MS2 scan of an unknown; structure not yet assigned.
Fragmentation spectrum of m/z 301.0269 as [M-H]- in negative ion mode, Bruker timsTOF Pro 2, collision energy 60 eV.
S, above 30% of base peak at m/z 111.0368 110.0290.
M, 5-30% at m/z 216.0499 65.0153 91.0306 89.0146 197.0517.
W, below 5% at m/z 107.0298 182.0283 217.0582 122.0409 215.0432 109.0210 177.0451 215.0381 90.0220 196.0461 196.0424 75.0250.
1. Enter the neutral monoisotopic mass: 302.0337
2. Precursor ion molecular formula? C12H8F3N2O2S-
3. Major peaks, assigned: 111.0368 C5H4FN2-; 107.0298 C7H4F-; 91.0306 C5H3N2-; 89.0146 C5HN2-
4. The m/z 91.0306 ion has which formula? C5H3N2-
5. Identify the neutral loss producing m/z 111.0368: C7H4F2O2S
6. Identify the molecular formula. C12H9F3N2O2S
7. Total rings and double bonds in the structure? 8
8. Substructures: aniline nitrogen, sulfonamide, benzene ring, pyridine, aryl fluoride
9. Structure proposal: Cc1cc(S(=O)(=O)Nc2ccncc2F)c(F)cc1F
